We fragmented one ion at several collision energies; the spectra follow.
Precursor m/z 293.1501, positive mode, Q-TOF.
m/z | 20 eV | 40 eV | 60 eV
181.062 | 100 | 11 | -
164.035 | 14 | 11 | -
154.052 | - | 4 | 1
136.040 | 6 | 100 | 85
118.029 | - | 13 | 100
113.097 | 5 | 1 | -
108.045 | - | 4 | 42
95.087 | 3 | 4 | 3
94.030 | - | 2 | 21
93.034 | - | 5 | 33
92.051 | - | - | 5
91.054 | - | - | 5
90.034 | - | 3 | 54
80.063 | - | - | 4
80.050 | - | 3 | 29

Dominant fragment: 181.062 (C8H9N2O3+) at low energy, 118.029 (C7H4NO+) at high energy.
Adduct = [M+H]+
Formula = C15H20N2O4
Smiles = CCC1(NC(=O)c2ccc(C(=O)O)c(C)n2)CCOCC1
